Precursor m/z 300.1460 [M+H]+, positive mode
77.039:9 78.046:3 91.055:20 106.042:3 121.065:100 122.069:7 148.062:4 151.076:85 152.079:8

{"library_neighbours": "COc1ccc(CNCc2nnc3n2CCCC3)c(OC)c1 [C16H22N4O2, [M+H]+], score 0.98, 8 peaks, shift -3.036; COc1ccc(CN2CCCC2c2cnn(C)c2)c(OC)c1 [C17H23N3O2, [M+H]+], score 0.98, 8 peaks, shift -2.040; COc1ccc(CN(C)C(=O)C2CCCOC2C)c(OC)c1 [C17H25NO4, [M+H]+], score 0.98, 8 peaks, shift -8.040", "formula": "C15H17N5O2", "rdbe": "10", "smiles": "COc1ccc(CN(C)c2ccc3nncn3n2)c(OC)c1", "instrument": "Bruker timsTOF Pro 2", "collision_energy": "40 eV", "ccs": "172.7"}
